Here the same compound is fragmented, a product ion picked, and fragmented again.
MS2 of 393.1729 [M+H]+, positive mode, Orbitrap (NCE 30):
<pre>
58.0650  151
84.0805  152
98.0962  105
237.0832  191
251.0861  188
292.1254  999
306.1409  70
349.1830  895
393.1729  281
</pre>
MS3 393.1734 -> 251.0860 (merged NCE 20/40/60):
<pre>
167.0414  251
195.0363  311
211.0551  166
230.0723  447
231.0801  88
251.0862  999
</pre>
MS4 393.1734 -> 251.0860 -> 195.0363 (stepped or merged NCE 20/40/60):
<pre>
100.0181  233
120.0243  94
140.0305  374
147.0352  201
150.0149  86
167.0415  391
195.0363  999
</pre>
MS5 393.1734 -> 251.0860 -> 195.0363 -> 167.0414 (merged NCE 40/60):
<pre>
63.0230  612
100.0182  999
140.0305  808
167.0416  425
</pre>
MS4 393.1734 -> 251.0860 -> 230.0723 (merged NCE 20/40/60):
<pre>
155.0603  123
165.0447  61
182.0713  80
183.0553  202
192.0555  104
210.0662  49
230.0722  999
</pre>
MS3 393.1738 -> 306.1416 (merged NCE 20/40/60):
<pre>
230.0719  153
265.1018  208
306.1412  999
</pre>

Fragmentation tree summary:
C19H23F2N4O3+ -(C3H5NO2)-> C16H18F2N3O+
Which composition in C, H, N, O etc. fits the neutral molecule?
C19H22F2N4O3
Candidate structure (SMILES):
CC1CN(c2c(F)c(N)c3c(=O)c(C(=O)O)cn(C4CC4)c3c2F)CC(C)N1
What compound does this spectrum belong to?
sparfloxacin
